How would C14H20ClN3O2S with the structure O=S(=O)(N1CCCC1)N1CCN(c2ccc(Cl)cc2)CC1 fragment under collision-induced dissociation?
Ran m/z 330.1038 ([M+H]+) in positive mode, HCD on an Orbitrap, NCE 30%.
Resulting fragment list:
330.1013 26
259.0299 111 C10H12ClN2O2S+
196.0759 211
195.0680 999 C10H12ClN2+
190.0860 36
154.0415 114 C8H9ClN+
141.0657 20
91.0540 90
56.0494 37 C3H6N+
